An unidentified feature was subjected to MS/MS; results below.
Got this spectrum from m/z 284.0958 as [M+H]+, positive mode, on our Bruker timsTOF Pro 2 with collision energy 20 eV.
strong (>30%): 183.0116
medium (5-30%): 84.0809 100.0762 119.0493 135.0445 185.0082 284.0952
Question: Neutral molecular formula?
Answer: C13H17NO4S
Question: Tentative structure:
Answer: CC1CN(S(=O)(=O)c2ccc3c(c2)CCO3)CCO1
